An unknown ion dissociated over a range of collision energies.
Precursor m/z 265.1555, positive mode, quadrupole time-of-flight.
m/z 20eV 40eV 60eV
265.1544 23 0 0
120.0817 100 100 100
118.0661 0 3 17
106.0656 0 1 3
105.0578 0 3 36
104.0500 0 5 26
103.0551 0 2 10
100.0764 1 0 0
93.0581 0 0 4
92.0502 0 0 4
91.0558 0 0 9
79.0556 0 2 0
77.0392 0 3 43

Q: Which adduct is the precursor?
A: [M+H]+
Q: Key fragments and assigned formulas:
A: 120.0817 C8H10N+; 118.0661 C8H8N+; 105.0578 C7H7N+; 104.0500 C7H6N+; 103.0551 C8H7+; 77.0392 C6H5+
Q: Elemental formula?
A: C14H20N2O3
Q: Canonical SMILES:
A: OC1CC(CO)N(C(=O)CN(C)c2ccccc2)C1
